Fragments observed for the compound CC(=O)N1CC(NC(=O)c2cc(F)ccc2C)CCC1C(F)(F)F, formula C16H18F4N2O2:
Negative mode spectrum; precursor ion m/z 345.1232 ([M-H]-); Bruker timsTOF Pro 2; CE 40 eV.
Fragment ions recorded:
| m/z | rel. int. | ion |
|---|---|---|
| 68.9968 | 213 | CF3- |
| 109.0457 | 817 | C7H6F- |
| 152.0509 | 525 |  |
| 178.0672 | 315 | C10H9FNO- |
| 233.1098 | 999 | C13H14FN2O- |
| 263.1003 | 466 | C14H13F2N2O- |
| 283.1080 | 349 |  |
| 303.1142 | 528 | C14H15F4N2O- |
CCS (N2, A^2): 176.0
